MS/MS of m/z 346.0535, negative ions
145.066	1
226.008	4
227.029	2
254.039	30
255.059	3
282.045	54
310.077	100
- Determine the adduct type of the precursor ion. [M-H]-
- Molecule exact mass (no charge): 347.0608
- Formulas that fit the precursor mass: C15H14ClN5OS (+0.1 ppm), C7H16Cl2FN9S (-0.8 ppm), C10H18ClNO10 (-3.3 ppm), C10H16F2NO8P (+7.5 ppm), C8H14F5NO8 (-9.2 ppm); 105 CHNOPSFCl formulas within 10 ppm
- Predicted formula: C15H14ClN5OS
- Annotated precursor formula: C15H13ClN5OS-
- Assign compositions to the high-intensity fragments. 310.077 C15H12N5OS-; 282.045 C13H8N5OS-
- From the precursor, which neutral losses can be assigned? ClH (hydrogen chloride) to 310.077
- Calculate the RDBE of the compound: 11
- Which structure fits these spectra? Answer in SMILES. Cn1ncc(C=C(Cl)c2nc3sc4c(c3c(=O)[nH]2)CCCC4)n1
- MS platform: Bruker timsTOF Pro 2
- CE: 40 eV
- Collision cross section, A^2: 185.9
